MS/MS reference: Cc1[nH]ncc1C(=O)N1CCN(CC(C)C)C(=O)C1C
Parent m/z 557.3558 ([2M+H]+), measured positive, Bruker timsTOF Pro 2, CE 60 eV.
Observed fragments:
Product m/z:
82.031,100.114,109.040,143.152,152.083,171.151,208.147
Relative:
23,105,1000,65,349,54,266
label:
-,-,C5H5N2O+,C8H19N2+,C7H10N3O+,C9H19N2O+,-
CCS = 231.3
